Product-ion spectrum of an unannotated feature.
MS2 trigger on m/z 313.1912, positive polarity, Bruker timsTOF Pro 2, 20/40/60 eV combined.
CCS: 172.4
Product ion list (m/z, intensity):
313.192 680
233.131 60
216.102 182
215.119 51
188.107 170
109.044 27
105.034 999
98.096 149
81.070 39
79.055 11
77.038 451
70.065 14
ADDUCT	[M+H-CH3OH]+
FORMULA	C20H28N2O3
GROUPS	amide, methoxy, benzene ring, piperidine
SMILES	COC1(C(C)NC(=O)C2CCN(C(=O)c3ccccc3)CC2)CCC1
